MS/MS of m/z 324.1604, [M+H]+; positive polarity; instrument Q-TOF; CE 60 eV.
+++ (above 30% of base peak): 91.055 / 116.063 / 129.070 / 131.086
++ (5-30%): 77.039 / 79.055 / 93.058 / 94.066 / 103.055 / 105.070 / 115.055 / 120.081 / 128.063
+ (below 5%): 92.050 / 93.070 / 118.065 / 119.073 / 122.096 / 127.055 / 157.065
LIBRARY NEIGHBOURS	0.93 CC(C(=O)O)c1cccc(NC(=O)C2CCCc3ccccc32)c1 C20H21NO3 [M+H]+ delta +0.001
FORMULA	C20H21NO3
FRAGMENTS	131.086 C10H11+; 129.070 C10H9+; 120.081 C8H10N+; 116.063 C9H8+; 91.055 C7H7+
SMILES	CC(C(=O)O)c1cccc(NC(=O)Cc2ccc3c(c2)CCC3)c1
